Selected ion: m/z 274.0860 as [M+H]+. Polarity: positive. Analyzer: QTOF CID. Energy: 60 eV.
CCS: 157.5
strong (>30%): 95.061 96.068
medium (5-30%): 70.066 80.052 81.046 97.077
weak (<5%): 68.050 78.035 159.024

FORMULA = C10H15N3O4S
SMILES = Cc1c(S(=O)(=O)N2CCCC2C(=O)O)cnn1C
